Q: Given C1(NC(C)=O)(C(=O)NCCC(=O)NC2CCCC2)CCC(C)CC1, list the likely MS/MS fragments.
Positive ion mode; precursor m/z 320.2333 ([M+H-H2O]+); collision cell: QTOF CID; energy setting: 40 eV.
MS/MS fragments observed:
72.044 291 C3H6NO+
112.112 63 C7H14N+
123.082 64 C8H11O+
140.108 999 C8H14NO+
153.139 72 C9H17N2+
181.134 212 C10H17N2O+
320.229 202
Collision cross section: 182.5
